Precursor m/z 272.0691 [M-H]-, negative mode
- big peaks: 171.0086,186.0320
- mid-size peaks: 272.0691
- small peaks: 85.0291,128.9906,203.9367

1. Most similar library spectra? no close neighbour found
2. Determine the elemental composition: C12H16ClNO4
3. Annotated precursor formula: C12H15ClNO4-
4. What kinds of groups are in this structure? amide; alcohol; methoxy; benzene ring; aryl chloride
5. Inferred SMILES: COc1cc(NC(=O)CCCO)c(OC)cc1Cl
6. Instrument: Orbitrap ID-X
7. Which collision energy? 15% (normalized)
